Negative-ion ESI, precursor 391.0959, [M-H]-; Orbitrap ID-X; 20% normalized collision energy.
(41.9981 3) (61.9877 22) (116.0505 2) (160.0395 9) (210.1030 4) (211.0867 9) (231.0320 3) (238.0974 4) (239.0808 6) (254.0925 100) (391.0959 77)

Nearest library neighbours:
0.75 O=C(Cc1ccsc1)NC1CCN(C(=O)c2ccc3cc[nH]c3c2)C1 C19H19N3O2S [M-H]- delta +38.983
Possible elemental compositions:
C21H17ClN4O2 (-2.1 ppm), C14H16F4N6OS (-2.7 ppm), C13H23F3N2O4S2 (-5.0 ppm); 93 CHNOPSFCl formulas within 5 ppm
Formula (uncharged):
C21H17ClN4O2
Report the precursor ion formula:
C21H16ClN4O2-
Diagnostic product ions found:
41.9981 = cyanate
Degree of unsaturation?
15
Detected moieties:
amide; benzene ring; indole; pyrrolidine; aryl chloride
What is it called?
4-{2-[3-(3-CHLOROPHENYL)-1,2,4-OXADIAZOL-5-YL]PYRROLIDINE-1-CARBONYL}-1H-INDOLE
Best-matching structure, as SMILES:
O=C(c1cccc2[nH]ccc12)N1CCCC1c1nc(-c2cccc(Cl)c2)no1
